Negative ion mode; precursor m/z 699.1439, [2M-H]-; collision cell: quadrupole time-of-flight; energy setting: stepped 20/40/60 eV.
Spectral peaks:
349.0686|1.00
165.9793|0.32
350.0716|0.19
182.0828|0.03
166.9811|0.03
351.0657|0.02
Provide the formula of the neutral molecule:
C16H18N2O3S2
Compound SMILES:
O=C(O)CCC1CCCCN1C(=O)c1cnc(-c2cccs2)s1
